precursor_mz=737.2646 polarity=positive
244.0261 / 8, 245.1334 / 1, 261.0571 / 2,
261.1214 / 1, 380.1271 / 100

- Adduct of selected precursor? [2M+Na]+
- State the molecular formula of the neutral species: C20H20FNO4
- Product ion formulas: 380.1271 C20H20FNNaO4+
- Note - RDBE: 11
- Resolved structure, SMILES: N1(C(=O)c2cccc(OC)c2F)CCC(C(=O)O)(c2ccccc2)CC1
- Which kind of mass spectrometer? Bruker timsTOF Pro 2
- Energy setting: 40 eV
- Collision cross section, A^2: 264.3
